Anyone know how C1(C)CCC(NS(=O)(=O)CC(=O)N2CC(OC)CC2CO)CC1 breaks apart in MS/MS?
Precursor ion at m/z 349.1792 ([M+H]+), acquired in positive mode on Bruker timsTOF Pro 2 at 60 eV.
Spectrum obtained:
Product m/z: 80.0498 81.0447 82.0654 99.0268 100.0765 107.0607 119.0605 121.0764 135.0924 140.0536 163.1231 168.0490
I: 147 124 497 149 84 136 93 165 243 205 129 1000
Ion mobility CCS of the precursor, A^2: 186.6
